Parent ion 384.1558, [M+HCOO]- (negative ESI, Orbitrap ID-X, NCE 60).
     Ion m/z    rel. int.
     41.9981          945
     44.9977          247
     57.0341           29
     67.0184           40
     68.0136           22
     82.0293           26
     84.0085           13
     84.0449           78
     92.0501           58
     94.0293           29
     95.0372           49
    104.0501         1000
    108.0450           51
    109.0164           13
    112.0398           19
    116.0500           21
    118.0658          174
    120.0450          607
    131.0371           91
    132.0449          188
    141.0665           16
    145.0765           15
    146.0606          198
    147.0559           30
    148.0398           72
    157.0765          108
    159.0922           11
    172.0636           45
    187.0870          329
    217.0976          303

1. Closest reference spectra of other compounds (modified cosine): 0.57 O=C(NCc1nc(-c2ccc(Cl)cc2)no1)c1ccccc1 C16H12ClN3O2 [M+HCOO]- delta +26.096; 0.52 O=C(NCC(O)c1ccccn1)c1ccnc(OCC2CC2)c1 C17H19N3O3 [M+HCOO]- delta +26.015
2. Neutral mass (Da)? 339.1583
3. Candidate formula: C19H21N3O3
4. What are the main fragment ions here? 120.0450 C7H6NO-, 104.0501 C7H6N-, 41.9981 CNO-
5. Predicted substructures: amide; benzene ring; pyridine
6. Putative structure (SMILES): O=C(NC(Cc1cccnc1)C(=O)NC1CCOC1)c1ccccc1
